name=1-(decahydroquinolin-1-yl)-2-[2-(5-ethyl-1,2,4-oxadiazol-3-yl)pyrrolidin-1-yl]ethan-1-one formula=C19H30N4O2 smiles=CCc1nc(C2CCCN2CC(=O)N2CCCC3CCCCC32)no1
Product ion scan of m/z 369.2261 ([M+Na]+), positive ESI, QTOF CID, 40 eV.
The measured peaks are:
- +++ (> 30 %): 82.0651 [C5H8N+] / 249.1951 [C15H25N2O+]
- ++ (5–30 %): 84.0825 [C5H10N+] / 152.1440 [C10H18N+]
- + (≤ 5 %): 121.0980 / 138.1267 [C9H16N+] / 188.0253 / 216.0229 / 216.0272 / 218.0172 / 250.1907 / 271.1701 / 277.0763
Collision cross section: 194.9
